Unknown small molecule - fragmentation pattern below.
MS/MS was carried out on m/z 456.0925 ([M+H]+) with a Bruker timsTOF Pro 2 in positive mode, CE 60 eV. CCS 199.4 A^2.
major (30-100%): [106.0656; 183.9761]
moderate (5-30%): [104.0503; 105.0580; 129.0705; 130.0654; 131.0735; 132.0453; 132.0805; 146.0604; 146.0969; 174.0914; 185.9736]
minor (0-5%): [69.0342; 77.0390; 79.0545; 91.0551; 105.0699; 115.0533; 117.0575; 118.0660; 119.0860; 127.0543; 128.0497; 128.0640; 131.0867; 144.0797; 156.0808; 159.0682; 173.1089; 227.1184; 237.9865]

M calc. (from [M+H]+): 456.0925 - 1.0073 = 455.0852 Da
Elemental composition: C22H22BrN3O3, +1.7 ppm, RDBE 13.
Annotated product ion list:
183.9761 C7H7BrN+, loss of C15H16N2O3
146.0604 C9H8NO+, loss of C13H15BrN2O2
132.0453 C8H6NO+, loss of C14H17BrN2O2
131.0735 C9H9N+, loss of C13H14BrN2O3
106.0656 C7H8N+, loss of C15H15BrN2O3
Observed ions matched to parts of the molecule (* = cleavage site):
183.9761 *CN(*)c1ccc(Br)cc1
All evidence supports C22H22BrN3O3 with the connectivity C1CC1C(=O)Nc1cccc(CNC(=O)C2CC(=O)N(c3ccc(Br)cc3)C2)c1.
